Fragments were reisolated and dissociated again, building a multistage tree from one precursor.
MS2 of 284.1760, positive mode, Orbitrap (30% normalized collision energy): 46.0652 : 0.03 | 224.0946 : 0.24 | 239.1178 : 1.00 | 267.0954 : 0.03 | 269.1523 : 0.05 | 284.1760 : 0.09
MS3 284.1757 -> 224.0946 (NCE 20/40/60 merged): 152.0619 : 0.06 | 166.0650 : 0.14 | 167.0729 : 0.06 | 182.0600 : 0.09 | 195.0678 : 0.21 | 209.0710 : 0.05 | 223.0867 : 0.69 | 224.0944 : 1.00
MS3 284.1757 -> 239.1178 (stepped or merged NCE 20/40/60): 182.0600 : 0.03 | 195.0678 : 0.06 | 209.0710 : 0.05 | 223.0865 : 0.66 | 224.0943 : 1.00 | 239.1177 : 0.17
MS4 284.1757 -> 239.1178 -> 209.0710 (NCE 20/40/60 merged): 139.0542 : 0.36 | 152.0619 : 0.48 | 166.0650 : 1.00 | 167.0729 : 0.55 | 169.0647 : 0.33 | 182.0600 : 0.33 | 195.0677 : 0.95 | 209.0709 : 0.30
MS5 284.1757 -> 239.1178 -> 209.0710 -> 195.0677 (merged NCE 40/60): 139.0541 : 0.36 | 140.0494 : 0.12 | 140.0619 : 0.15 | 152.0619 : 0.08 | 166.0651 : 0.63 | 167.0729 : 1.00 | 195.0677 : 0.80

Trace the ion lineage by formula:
C17H22N3O+ -(C3H10N)-> C14H12N2O+
C17H22N3O+ -(C2H7N)-> C15H15N2O+ -(C2H6)-> C13H9N2O+ -(N)-> C13H9NO+
How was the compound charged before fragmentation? [M+H]+
Deduce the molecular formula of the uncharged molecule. C17H21N3O
To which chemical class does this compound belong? Benzene and substituted derivatives / Biphenyls and derivatives
Compound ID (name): Atglistatin
Compound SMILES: c1cc(NC(=O)N(C)C)cc(-c2ccc(N(C)C)cc2)c1
